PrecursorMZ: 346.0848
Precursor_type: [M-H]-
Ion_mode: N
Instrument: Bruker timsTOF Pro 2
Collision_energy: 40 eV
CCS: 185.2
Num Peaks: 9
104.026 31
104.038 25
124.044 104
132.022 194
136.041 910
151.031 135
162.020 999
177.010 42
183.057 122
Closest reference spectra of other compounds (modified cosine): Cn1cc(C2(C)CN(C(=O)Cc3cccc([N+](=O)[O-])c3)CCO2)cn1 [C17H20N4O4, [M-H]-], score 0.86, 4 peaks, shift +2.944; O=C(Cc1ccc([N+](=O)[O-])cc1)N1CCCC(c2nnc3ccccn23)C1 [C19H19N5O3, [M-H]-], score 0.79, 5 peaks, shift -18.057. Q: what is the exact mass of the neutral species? 347.0917. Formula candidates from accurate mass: C16H14FN3O5 (+0.9 ppm), C19H14ClN5 (-4.9 ppm), C13H24Cl2FNO2S (+9.2 ppm); 89 CHNOPSFCl formulas within 10 ppm. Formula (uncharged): C16H14FN3O5. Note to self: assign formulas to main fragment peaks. 183.057 C8H8FN2O2-; 177.010 C8H2FN2O2-; 136.041 C7H6NO2-; 124.044 C6H5FN2-. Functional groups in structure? amide, methoxy, nitro, carbamate, benzene ring, aryl fluoride. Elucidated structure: COC(=O)Nc1cc(NC(=O)Cc2ccc([N+](=O)[O-])cc2)ccc1F.
